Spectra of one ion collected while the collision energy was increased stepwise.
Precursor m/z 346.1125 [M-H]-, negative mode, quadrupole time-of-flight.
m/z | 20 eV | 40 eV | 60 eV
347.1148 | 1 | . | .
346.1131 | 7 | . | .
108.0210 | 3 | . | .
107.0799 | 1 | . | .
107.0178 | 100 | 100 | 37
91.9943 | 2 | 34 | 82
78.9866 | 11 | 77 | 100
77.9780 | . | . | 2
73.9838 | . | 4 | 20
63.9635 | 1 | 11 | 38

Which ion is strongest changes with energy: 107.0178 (C3H7O2S-) at the low end, 78.9866 (CH3O2S-) at the high end.
What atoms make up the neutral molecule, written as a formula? C18H21NO4S. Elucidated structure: CC(NC(=O)C(C)S(C)(=O)=O)c1ccc(Oc2ccccc2)cc1.
